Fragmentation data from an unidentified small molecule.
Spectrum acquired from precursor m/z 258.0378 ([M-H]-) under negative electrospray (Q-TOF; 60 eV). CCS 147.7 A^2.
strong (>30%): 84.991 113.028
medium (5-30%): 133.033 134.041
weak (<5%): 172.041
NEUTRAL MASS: 259.0456
PRECURSOR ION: C11H7F3NO3-
FRAGMENTS: 84.991 CF3O-
FORMULA: C11H8F3NO3
RDBE: 7
GROUPS: ester, methoxy, benzene ring, indole, trifluoromethyl
SMILES: COC(=O)c1cc2c(OC(F)(F)F)cccc2[nH]1
